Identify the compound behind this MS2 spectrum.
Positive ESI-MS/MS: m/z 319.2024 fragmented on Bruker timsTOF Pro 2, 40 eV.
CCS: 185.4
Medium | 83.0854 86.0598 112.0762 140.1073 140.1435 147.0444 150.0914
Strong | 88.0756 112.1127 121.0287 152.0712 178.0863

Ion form [M+H]+; neutral M computed as 319.2024 - 1.0073 = 318.1951.
The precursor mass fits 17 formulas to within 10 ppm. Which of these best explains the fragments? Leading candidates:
C11H26N8OS +0.3 ppm, 100%
C18H26N2O3 +2.5 ppm, 100%
C13H27ClN6O +5.1 ppm, 94%
C12H27N6O2P +5.7 ppm, 69%
Result: C18H26N2O3 (+2.5 ppm, RDBE 7). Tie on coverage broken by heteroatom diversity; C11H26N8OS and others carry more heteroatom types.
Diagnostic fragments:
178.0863 C10H12NO2+, loss of C8H15NO
152.0712 C8H10NO2+, loss of C10H17NO
150.0914 C9H12NO+, loss of C9H15NO2
140.1435 C9H18N+, loss of C9H9NO3
121.0287 C7H5O2+, loss of C11H22N2O
112.1127 C7H14N+, loss of C11H13NO3
88.0756 C4H10NO+, loss of C14H17NO2
Fragment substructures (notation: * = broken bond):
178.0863 *C(C)Oc1ccc(C(=O)NC)cc1
152.0712 *Oc1ccc(C(=O)NC)cc1
121.0287 *Oc1ccc(C(*)=O)cc1
112.1127 *N(C)C1CCCCC1
Annotation: N(C)(C(=O)C(C)Oc1ccc(C(=O)NC)cc1)C1CCCCC1, C18H26N2O3
